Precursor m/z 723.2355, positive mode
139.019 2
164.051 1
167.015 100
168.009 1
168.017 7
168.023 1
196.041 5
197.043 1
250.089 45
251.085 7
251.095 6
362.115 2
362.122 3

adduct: [2M+H]+
formula: C19H17F2NO4
fragments: 196.041 C9H7FNO3+
rdbe: 11
smiles: O=C(O)c1ccc(C(=O)N2CCC(Oc3ccc(F)cc3)CC2)c(F)c1
instrument: Bruker timsTOF Pro 2
collision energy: 60 eV
ccs: 279.6
